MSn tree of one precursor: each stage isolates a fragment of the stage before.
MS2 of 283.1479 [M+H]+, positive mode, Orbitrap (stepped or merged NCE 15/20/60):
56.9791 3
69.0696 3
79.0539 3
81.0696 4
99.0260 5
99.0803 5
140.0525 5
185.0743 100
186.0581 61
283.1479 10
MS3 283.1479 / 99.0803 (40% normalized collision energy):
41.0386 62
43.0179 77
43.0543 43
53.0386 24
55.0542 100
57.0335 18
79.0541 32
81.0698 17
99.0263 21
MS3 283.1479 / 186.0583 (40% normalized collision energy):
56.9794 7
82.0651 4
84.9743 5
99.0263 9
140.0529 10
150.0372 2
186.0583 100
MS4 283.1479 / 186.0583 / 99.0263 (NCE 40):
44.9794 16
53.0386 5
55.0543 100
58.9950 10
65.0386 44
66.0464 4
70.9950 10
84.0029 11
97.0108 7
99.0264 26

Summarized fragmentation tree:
C14H23N2O2S+, minus C8H12N2OS gives C6H11O+
- What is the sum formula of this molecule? C14H22N2O2S
- Give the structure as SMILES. CC(C)Cc1nc(C(=O)NC2(C)CCOCC2)cs1
